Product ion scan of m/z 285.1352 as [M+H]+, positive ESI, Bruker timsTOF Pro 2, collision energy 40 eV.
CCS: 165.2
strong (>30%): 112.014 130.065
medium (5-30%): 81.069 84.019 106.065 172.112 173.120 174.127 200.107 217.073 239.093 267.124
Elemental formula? C15H16N4O2
Assign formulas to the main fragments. 200.107 C13H14NO+; 130.065 C9H8N+; 112.014 C3H2N3O2+
Any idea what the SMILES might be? n1c(C(=O)N2CC3(CCCC3)c3ccccc32)[nH][nH]c1=O
